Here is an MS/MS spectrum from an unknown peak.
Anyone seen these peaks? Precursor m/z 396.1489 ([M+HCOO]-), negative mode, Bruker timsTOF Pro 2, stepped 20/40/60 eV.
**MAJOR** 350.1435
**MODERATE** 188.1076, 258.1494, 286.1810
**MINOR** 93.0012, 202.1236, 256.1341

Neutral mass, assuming [M+HCOO]-: 396.1489 - 44.9982 = 351.1507 Da.
Formula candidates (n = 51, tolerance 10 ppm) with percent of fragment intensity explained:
C18H25NO4S +0.8 ppm, 100%
C11H20ClF2N9 +2.5 ppm, 100%
C19H21N5S -3.0 ppm, 100%
C19H26FNS2 +4.6 ppm, 100%
Tied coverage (C18H25NO4S / C19H21N5S). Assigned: C18H25NO4S | +0.8 ppm | RDBE 7
Annotated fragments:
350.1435 C18H24NO4S-, loss of formic acid from the adduct (CH2O2)
286.1810 C18H24NO2-, loss of CH2O4S
258.1494 C16H20NO2-, loss of C3H6O4S
256.1341 C16H18NO2-, loss of C3H8O4S
188.1076 C12H14NO-, loss of C7H12O5S
Proposed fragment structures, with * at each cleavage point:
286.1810 *CCC(O)(CC*)CNC(=O)C1(C)CCc2ccccc2C1
188.1076 *NC(=O)C1(C)CCc2ccccc2C1
Taken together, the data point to N-[(4-hydroxy-1,1-dioxo-1lambda6-thian-4-yl)methyl]-2-methyl-1,2,3,4-tetrahydronaphthalene-2-carboxamide (C18H25NO4S; CC1(C(=O)NCC2(O)CCS(=O)(=O)CC2)CCc2ccccc2C1).
